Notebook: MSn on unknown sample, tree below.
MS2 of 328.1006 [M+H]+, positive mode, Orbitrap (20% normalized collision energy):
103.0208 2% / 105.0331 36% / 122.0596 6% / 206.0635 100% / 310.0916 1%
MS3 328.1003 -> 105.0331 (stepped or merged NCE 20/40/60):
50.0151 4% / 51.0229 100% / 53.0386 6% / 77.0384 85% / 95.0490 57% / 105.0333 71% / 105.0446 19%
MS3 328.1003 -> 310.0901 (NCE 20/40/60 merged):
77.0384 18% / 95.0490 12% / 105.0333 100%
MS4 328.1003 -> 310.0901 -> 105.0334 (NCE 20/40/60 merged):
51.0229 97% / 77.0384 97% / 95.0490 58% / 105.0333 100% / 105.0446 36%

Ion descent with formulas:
C18H18NO3S+ -(C11H13NO2S)-> C7H5O+
C18H18NO3S+ -(H2O)-> C18H16NO2S+ -(C11H11NOS)-> C7H5O+
Question: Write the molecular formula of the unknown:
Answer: C18H17NO3S
Question: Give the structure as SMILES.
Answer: c1ccccc1C(=O)NC1CSCC1OC(=O)c1ccccc1
Question: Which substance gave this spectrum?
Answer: 4-(benzoylamino)tetrahydro-3-thienyl benzoate
